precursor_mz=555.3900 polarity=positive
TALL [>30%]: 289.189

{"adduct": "[2M+Na]+", "neutral_mass": "266.1994", "formula": "C15H26N2O2", "rdbe": "4", "instrument": "Bruker timsTOF Pro 2", "collision_energy": "60 eV", "ccs": "259.1"}
